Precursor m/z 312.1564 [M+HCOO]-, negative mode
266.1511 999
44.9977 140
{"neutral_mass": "267.1583", "formula": "C13H21N3O3", "smiles": "CCN(CCO)c1cc(C(C)(C)C)nc(C(=O)O)n1", "instrument": "Orbitrap ID-X", "collision_energy": "NCE 15%"}
